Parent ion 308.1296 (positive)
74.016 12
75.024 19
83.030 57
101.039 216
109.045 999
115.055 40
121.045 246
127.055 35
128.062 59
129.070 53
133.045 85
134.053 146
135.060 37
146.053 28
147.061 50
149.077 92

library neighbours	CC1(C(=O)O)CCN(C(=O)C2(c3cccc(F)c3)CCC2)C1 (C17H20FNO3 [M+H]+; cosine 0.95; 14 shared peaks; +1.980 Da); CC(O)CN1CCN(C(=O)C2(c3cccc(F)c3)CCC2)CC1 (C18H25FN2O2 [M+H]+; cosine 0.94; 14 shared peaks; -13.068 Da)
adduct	[M+H]+
candidate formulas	C8H20ClF2N5O3 (+0.2 ppm), C16H18FNO4 (+1.1 ppm), C14H18ClN5O (+7.6 ppm), C9H21N7OS2 (-8.4 ppm); 36 CHNOPSFCl formulas within 10 ppm
formula	C16H18FNO4
fragments	121.045 C8H6F+; 109.045 C7H6F+; 101.039 C8H5+
smiles	O=C(O)C1CN(C(=O)C2(c3cccc(F)c3)CCC2)CCO1
instrument	Bruker timsTOF Pro 2
collision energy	60 eV
ccs	163.0
